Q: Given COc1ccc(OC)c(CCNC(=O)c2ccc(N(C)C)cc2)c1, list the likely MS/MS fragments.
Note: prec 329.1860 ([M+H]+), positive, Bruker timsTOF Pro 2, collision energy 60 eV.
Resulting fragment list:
148.076 | 100
77.039 | 51
105.058 | 42
120.081 | 41
91.055 | 38
79.054 | 31
135.045 | 25
134.061 | 16
CCS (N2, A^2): 182.6
